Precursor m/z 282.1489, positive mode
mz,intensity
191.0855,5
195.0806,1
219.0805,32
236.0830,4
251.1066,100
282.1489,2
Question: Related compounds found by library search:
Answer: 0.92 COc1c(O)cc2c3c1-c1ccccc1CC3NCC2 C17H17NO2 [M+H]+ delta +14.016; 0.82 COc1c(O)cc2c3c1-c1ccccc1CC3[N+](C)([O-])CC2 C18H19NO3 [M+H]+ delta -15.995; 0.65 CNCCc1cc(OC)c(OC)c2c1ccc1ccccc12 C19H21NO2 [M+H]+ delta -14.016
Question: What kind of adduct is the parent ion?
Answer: [M+H]+
Question: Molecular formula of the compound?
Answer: C18H19NO2
Question: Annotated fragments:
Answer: 251.1066 C17H15O2+, 219.0805 C16H11O+, 191.0855 C15H11+
Question: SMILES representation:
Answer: COc1cc2c3c(c1O)-c1ccccc1CC3N(C)CC2
Question: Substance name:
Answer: (-)-Lirinidine
Question: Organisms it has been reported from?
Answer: Liriodendron tulipifera, Annona purpurea, Nelumbo nucifera, Annona squamosa
Question: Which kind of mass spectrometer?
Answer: Orbitrap ID-X
Question: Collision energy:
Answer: 30% (normalized)
